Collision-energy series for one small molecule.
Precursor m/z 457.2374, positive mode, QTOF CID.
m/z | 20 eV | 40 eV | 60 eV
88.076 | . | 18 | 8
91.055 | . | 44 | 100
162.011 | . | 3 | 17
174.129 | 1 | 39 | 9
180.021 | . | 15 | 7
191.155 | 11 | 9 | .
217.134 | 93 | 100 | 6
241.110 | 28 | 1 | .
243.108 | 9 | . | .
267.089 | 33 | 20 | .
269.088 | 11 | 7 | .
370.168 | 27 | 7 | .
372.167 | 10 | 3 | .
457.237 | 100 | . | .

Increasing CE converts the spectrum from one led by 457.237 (C25H34ClN4O2+) to one led by 91.055 (C7H7+).
1. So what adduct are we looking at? [M+H]+
2. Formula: C25H33ClN4O2
3. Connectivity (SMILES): O=C(NCC(c1ccccc1Cl)N1CCOCC1)NC1CCN(Cc2ccccc2)CC1
4. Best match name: 3-(1-benzylpiperidin-4-yl)-1-[2-(2-chlorophenyl)-2-(morpholin-4-yl)ethyl]urea
